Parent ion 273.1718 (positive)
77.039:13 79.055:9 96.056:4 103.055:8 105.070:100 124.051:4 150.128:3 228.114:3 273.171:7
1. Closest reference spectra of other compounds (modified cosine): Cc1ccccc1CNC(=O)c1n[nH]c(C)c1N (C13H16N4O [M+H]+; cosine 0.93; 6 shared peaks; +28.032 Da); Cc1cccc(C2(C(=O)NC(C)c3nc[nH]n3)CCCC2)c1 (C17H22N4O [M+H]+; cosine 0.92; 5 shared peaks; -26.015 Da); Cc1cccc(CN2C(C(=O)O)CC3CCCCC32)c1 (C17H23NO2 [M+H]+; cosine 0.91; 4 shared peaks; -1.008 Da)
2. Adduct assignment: [M+H]+
3. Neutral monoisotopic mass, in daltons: 272.1637
4. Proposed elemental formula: C15H20N4O
5. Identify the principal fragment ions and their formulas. 124.051 C5H6N3O+, 105.070 C8H9+, 103.055 C8H7+, 96.056 C4H6N3+, 79.055 C6H7+, 77.039 C6H5+
6. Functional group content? amide, benzene ring
7. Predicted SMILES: CCN(Cc1ccccc1C)C(=O)CCc1nnc[nH]1
8. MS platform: Bruker timsTOF Pro 2
9. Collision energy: 20/40/60 eV combined
10. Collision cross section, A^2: 167.6
